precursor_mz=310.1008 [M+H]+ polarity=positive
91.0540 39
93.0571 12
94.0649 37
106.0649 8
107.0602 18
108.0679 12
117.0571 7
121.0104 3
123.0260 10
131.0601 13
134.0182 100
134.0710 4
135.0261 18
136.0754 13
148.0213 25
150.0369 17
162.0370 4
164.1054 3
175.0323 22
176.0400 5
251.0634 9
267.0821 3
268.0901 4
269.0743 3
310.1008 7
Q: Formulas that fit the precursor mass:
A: C17H15N3OS (-0.2 ppm), C15H17FNO3P (+1.7 ppm), C9H19N5O3S2 (+1.9 ppm); 22 CHNOPSFCl formulas within 5 ppm
Q: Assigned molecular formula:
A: C17H15N3OS
Q: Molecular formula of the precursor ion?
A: C17H16N3OS+
Q: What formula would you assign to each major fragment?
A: 175.0323 C9H7N2S+; 136.0754 C8H10NO+; 131.0601 C8H7N2+; 107.0602 C6H7N2+; 94.0649 C6H8N+
Q: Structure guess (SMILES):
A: CC(=O)Nc1ccc(Nc2nc(-c3ccccc3)cs2)cc1
Q: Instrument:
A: Orbitrap ID-X
Q: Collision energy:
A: NCE 60
